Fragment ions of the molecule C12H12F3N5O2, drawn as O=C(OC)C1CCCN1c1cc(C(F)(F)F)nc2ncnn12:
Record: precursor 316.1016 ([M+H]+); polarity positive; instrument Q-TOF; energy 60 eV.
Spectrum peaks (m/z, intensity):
202.0468=100
216.0495=68
161.0829=58
228.0498=58
188.0311=54
229.0630=41
162.0277=34
161.0217=31
230.0757=26
70.0653=22
176.0433=21
107.0481=21
